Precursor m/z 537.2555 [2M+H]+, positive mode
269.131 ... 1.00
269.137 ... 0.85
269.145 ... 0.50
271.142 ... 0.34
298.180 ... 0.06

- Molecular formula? C13H20N2O2S
- Annotated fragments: 269.131 C13H21N2O2S+
- Instrument: Bruker timsTOF Pro 2
- CE: 20 eV
- CCS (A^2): 233.9
